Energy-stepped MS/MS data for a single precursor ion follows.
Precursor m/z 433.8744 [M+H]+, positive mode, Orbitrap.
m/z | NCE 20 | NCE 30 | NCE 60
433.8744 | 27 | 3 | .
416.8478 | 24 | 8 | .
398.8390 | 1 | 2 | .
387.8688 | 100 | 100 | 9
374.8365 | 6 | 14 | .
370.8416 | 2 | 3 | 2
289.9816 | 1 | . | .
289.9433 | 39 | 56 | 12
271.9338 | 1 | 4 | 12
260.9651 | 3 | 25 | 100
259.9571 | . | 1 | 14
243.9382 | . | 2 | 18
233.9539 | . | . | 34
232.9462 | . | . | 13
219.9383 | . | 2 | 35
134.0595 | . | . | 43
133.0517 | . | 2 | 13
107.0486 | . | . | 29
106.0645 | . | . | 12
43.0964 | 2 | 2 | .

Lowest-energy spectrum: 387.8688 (C8H8I2NO+) on top. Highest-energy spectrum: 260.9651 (C8H8INO+) on top.
Fragments	416.8478 C9H7I2O3+; 387.8688 C8H8I2NO+; 289.9433 C9H7IO3+; 271.9338 C9H5IO2+; 260.9651 C8H8INO+; 259.9571 C8H7INO+; 243.9382 C8H5IO+; 233.9539 C7H7IO+
Formula	C9H9I2NO3
Smiles	NC(Cc1cc(I)c(O)c(I)c1)C(=O)O
Name	3,5-Diiodo-L-tyrosine
Main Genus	Homo
